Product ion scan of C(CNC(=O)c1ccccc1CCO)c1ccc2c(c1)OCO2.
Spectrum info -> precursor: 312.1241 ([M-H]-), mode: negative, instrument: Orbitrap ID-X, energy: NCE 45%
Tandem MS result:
41.0029:0.02 C2HO-
58.0293:0.06 C2H4NO-
107.0498:0.02 C7H7O-
119.0496:0.32 C8H7O-
121.0654:0.03 C8H9O-
146.0608:0.05 C9H8NO-
147.0444:1.00 C9H7O2-
164.0708:0.24 C9H10NO2-
312.1253:0.02
